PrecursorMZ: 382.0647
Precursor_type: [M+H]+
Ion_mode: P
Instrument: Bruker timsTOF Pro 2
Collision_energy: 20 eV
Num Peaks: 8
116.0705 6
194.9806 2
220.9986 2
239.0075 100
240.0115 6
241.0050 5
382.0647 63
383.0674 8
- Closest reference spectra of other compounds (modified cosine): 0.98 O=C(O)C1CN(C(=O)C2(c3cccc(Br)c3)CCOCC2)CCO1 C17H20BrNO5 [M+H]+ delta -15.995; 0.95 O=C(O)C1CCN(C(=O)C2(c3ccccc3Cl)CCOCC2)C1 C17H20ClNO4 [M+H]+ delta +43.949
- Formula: C17H20BrNO4
- Annotate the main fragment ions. 239.0075 C11H12BrO+; 116.0705 C5H10NO2+
- Which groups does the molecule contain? carboxylic acid; amide; benzene ring; pyrrolidine; aryl bromide
- Annotated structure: c1c(Br)cccc1C1(C(=O)N2CCC(C(=O)O)C2)CCOCC1
